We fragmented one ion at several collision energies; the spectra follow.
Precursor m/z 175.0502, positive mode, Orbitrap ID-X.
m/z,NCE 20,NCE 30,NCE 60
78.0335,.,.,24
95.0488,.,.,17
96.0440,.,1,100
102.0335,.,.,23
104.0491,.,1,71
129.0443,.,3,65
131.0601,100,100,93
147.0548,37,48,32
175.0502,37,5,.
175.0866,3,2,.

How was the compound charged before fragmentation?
[M+H]+
Propose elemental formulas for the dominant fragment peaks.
147.0548 C8H7N2O+; 131.0601 C8H7N2+; 129.0443 C8H5N2+
Molecular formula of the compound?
C9H6N2O2
Structure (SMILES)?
O=C(O)c1ccc2cnccc2n1
